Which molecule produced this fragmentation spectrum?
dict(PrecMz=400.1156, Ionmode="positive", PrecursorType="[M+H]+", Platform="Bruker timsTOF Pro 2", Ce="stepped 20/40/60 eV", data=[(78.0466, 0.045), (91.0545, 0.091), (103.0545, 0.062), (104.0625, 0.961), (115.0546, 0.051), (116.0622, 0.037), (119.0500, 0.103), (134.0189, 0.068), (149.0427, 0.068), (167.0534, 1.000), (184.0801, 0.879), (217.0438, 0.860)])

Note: [M+H]+ assumed; M = 400.1156 - 1.0073 = 399.1083 Da.
Elemental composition C20H21N3O2S2 (+2.0 ppm, RDBE 12), picked from 167 formulas within 10 ppm.
Peak-by-peak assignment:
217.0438 C11H9N2OS+, loss of C9H13NOS
184.0801 C9H14NOS+, loss of C11H8N2OS
167.0534 C9H11OS+, loss of C11H11N3OS
149.0427 C9H9S+, loss of C11H13N3O2S
134.0189 C8H6S+, loss of C12H16N3O2S
119.0500 C8H7O+, loss of C12H15N3OS2
104.0625 C8H8+, loss of C12H14N3O2S2
103.0545 C8H7+, loss of C12H15N3O2S2
91.0545 C7H7+, loss of C13H15N3O2S2; benzyl/tropylium
Fragment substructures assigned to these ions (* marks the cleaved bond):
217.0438 *C(=O)Nc1ncc(-c2ccccc2C)s1
184.0801 *NC(CS(C)=O)c1ccccc1
167.0534 *C(CS(C)=O)c1ccccc1
104.0625 *CC(*)c1ccccc1
Structure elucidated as Cc1ccccc1-c1cnc(NC(=O)NC(CS(C)=O)c2ccccc2)s1; its formula is C20H21N3O2S2.
